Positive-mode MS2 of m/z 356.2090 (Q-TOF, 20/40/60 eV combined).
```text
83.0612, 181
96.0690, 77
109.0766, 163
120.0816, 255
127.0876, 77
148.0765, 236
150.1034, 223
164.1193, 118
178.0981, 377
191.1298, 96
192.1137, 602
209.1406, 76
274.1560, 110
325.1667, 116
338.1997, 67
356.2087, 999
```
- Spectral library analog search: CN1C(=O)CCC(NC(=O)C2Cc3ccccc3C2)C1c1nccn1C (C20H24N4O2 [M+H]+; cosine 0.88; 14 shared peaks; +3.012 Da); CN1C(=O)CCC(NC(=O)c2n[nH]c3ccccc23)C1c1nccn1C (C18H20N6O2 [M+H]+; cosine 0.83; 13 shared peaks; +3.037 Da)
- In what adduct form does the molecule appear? [M+H]+
- Which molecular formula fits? C19H25N5O2
- Detected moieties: amide, lactam, pyridine, imidazole
- Best-matching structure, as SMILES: Cc1cncc(CCC(=O)NC2CCC(=O)N(C)C2c2nccn2C)c1
- Compound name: N-[(2R,3R)-1-methyl-2-(1-methyl-1H-imidazol-2-yl)-6-oxopiperidin-3-yl]-3-(5-methylpyridin-3-yl)propanamide
